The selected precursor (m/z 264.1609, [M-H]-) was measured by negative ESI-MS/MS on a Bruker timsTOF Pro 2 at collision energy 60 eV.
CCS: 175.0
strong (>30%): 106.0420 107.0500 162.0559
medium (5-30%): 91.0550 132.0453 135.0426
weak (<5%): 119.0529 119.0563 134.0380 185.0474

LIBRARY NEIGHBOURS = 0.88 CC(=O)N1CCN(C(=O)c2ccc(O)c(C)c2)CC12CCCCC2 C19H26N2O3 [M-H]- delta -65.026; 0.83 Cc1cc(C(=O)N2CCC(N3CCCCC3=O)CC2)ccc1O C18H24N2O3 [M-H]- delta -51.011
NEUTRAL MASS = 265.1678
CANDIDATE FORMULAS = C15H23NO3 (+1.4 ppm), C13H25F2NS (+2.3 ppm), C8H20FN7O2 (+7.3 ppm); 8 CHNOPSFCl formulas within 10 ppm
FORMULA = C15H23NO3
FRAGMENTS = 162.0559 C9H8NO2-, 134.0380 C8H6O2-, 132.0453 C8H6NO-, 107.0500 C7H7O-, 106.0420 C7H6O-, 91.0550 C7H7-
GROUPS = amide; phenol; alcohol; benzene ring
SMILES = CCC(CC)C(O)CNC(=O)c1ccc(C)c(O)c1
NAME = N-(3-ethyl-2-hydroxypentyl)-3-hydroxy-4-methylbenzamide
